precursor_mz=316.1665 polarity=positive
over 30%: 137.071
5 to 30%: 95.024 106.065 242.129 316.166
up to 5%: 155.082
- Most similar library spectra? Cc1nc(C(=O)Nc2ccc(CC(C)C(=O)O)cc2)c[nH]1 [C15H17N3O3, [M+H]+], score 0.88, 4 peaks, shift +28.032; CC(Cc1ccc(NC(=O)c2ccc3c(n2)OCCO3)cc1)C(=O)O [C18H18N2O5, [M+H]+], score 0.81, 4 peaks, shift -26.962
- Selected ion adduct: [M+H]+
- neutral_monoisotopic_mass: 315.1583
- Which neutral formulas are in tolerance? C10H27ClN5O2P (+0.4 ppm), C17H21N3O3 (+3.0 ppm), C13H25F3NO2P (+5.5 ppm), C17H21F4N (-5.7 ppm), C12H27FNO5P (-5.9 ppm); 34 CHNOPSFCl formulas within 10 ppm
- Best-fit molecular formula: C17H21N3O3
- Write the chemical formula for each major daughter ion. 137.071 C7H9N2O+; 106.065 C7H8N+; 95.024 C4H3N2O+
- Annotation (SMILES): CC(Cc1ccc(NC(=O)c2ccn(C(C)C)n2)cc1)C(=O)O
- Which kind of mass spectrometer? Bruker timsTOF Pro 2
- Energy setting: 20 eV
- CCS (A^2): 183.4
